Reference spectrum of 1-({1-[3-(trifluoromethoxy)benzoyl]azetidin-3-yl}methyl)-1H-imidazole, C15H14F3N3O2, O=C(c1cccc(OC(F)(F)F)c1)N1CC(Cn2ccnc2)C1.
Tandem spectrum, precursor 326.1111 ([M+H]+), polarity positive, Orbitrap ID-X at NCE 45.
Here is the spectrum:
n	Mass	RA	Annotation
1	69.044	8	C3H5N2+
2	81.044	4	C4H5N2+
3	109.075	13	C6H9N2+
4	119.060	2	C7H7N2+
5	121.075	9	C7H9N2+
6	139.086	5
7	179.031	2
8	189.015	100	C8H4F3O2+
9	326.111	5	C15H15F3N3O2+
